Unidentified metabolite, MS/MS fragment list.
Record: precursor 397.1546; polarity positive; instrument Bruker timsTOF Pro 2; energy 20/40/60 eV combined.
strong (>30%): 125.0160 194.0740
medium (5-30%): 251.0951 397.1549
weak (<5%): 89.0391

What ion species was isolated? [M+H]+
Monoisotopic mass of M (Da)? 396.1465
What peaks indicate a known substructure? 125.0160 = chlorobenzyl
Molecular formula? C20H21ClN6O
Annotation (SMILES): O=C(NCc1nnnn1-c1ccccc1)C1CCCN1Cc1ccc(Cl)cc1
What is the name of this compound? 1-[(4-chlorophenyl)methyl]-N-[(1-phenyl-1H-1,2,3,4-tetrazol-5-yl)methyl]pyrrolidine-2-carboxamide
